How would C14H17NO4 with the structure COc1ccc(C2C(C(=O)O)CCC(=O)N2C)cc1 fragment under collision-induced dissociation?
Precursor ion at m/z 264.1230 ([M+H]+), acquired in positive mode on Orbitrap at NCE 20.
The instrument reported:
**Big peaks (>30%)** 264.1226; 246.1120; 220.1328; 215.0699; 173.0594; 147.0799
**Mid-size peaks (5-30%)** 121.0645
